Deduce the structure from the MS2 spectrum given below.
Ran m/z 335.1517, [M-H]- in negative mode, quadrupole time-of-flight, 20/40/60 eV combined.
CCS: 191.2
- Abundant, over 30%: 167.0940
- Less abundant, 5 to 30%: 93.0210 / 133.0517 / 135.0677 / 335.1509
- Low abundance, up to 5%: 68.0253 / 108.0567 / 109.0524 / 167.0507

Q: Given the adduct [M-H]-, what is the neutral mass? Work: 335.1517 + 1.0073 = 336.1590 Da.
45 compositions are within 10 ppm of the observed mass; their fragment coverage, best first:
C12H20N10S -1.0 ppm, 100%
C19H20N4O2 +1.0 ppm, 100%
C14H21ClN8 +3.6 ppm, 100%
C17H19F3N4 +8.3 ppm, 100%
C15H16N10 +9.0 ppm, 100%
The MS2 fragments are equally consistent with C19H20N4O2 and with C15H16N10; C19H20N4O2 is the formula (+1.0 ppm, RDBE 12).
Given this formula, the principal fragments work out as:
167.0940 C7H11N4O-, loss of C12H8O
135.0677 C6H7N4-, loss of C13H12O2
133.0517 C6H5N4-, loss of C13H14O2
93.0210 C3HN4-, loss of C16H18O2
Likely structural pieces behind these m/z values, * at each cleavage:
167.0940 *N1CC(OC)CC1c1ncn[nH]1
135.0677 *C1CC(c2ncn[nH]2)N(*)C1
133.0517 *C1CC(c2ncn[nH]2)N(*)C1
Assigned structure COC1CC(c2ncn[nH]2)N(C(=O)Cc2cccc3ccccc23)C1; molecular formula C19H20N4O2.
